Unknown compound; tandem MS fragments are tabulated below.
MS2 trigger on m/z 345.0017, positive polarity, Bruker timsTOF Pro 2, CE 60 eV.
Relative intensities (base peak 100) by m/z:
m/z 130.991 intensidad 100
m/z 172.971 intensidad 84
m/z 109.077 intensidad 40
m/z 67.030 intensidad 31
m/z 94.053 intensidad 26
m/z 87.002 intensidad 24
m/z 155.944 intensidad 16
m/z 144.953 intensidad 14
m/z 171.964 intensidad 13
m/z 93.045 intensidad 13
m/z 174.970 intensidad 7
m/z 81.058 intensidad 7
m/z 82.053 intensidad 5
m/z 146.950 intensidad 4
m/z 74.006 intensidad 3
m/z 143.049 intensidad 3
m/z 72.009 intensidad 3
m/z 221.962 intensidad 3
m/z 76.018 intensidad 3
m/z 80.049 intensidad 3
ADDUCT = [M+H]+
NEUTRAL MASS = 343.9943
PRECURSOR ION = C11H14BrN4O2S+
FRAGMENTS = 172.971 C5H6BrN2+; 130.991 C3H3N2O2S+; 109.077 C6H9N2+
FORMULA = C11H13BrN4O2S
RDBE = 7
GROUPS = aniline nitrogen; sulfonamide; pyridine; imidazole; aryl bromide
SMILES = CC(C)n1cnc(S(=O)(=O)Nc2cc(Br)ccn2)c1
